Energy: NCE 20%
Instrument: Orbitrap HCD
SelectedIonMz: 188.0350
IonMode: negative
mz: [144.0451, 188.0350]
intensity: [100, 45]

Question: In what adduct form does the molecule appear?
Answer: [M-H]-
Question: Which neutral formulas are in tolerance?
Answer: C8H9F2NS (-0.5 ppm), C10H7NO3 (-1.7 ppm), C5H8ClN5O (+2.9 ppm)
Question: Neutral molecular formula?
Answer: C10H7NO3
Question: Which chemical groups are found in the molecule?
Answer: carboxylic acid; phenol; benzene ring; pyridine
Question: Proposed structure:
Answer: O=C(O)c1ccc2cccnc2c1O
Question: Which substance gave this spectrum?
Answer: 8-hydroxyquinoline-7-carboxylic acid
